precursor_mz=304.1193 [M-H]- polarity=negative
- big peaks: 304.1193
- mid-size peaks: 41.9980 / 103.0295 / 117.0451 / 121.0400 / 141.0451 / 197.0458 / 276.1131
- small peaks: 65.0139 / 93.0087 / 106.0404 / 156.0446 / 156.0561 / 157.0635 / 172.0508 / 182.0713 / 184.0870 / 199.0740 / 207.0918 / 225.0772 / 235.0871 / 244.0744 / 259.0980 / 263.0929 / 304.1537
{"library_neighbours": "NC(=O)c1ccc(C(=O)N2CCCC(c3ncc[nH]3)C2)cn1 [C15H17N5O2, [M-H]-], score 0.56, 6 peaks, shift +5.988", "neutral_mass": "305.1277", "formula": "C17H15N5O", "groups": "amide; benzene ring; pyridine; pyrazole", "smiles": "Cc1cn(-c2ccccc2)nc1C=NNC(=O)c1ccncc1", "instrument": "Orbitrap ID-X", "collision_energy": "stepped or merged NCE 20/30/60"}
